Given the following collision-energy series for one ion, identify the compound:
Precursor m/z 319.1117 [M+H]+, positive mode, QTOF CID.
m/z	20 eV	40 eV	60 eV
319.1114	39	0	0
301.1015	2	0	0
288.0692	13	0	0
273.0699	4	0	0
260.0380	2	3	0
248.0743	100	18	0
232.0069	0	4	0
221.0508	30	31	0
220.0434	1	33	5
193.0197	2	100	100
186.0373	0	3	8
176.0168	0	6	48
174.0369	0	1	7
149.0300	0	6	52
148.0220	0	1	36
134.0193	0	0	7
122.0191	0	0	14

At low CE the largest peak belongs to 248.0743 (C13H14NO2S+); by high CE, 193.0197 (C9H7NO2S+) is largest.
1. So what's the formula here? C16H18N2O3S
2. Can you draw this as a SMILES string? c1(NC2CCN(C)C2=O)ccc2sc(C(=O)OCC)cc2c1
3. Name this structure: ethyl 5-[(1-methyl-2-oxopyrrolidin-3-yl)amino]-1-benzothiophene-2-carboxylate
